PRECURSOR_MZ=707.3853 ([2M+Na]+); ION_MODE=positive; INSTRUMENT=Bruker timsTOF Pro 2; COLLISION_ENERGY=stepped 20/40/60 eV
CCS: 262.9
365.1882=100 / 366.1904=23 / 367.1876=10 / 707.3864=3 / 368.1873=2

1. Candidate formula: C17H30N2O3S
2. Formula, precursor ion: C34H60N4NaO6S2+
